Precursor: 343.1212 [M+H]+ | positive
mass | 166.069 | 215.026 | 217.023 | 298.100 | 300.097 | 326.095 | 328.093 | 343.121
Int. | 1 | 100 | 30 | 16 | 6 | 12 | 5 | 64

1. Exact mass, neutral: 342.1135
2. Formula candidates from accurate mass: C19H19ClN2O2 (+1.2 ppm), C18H24Cl2O2 (-4.1 ppm), C12H16ClFN8O (+5.7 ppm), C15H15ClN8 (+9.1 ppm); 74 CHNOPSFCl formulas within 10 ppm
3. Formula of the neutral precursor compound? C19H19ClN2O2
4. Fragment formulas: 326.095 C19H17ClNO2+, 298.100 C18H17ClNO+, 215.026 C13H8ClO+
5. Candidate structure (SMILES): NC(=O)C1CCN(C(=O)c2cc(-c3ccccc3)ccc2Cl)CC1
6. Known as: 1-{4-chloro-[1,1'-biphenyl]-3-carbonyl}piperidine-4-carboxamide
7. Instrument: Bruker timsTOF Pro 2
8. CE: 20 eV
9. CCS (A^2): 182.1
